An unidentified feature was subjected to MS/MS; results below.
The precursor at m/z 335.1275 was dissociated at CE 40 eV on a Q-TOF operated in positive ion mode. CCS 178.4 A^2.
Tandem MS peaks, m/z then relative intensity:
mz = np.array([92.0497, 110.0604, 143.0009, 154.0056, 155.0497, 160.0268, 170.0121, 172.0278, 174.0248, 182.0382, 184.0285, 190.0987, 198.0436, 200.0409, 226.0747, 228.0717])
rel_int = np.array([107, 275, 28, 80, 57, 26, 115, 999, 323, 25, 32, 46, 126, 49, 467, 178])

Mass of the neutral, [M+H]+ basis: 335.1275 - 1.0073 = 334.1202 Da
Mass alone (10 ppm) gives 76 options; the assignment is C16H19ClN4O2, error +1.7 ppm, RDBE 9.
Top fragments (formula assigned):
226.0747 C10H13ClN3O+, loss of C6H7NO
198.0436 C8H9ClN3O+, loss of C8H11NO
172.0278 C6H7ClN3O+, loss of C10H13NO
170.0121 C6H5ClN3O+, loss of C10H15NO
110.0604 C6H8NO+, loss of C10H12ClN3O
Likely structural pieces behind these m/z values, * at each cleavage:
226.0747 *C1CCN(c2cnn(C)c(=O)c2Cl)CC1
110.0604 *Oc1cccc(C)n1
Everything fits Cc1cccc(OC2CCN(c3cnn(C)c(=O)c3Cl)CC2)n1, a C16H19ClN4O2 molecule.
A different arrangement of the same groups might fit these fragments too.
